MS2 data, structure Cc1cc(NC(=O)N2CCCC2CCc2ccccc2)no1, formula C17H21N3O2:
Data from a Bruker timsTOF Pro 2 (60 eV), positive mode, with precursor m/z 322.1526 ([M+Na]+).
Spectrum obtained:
1) 77.039 (40.7) (C6H5+)
2) 78.046 (19.3) (C6H6+)
3) 89.040 (3.2) (C7H5+)
4) 91.054 (100.0) (C7H7+)
5) 103.055 (5.6) (C8H7+)
6) 106.039 (2.5) (C3H5N3Na+)
7) 106.042 (8.0) (C5H4N3+)
8) 106.044 (3.8)
9) 121.066 (99.0)
10) 151.074 (4.9)
11) 152.079 (2.5)
Collision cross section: 174.3
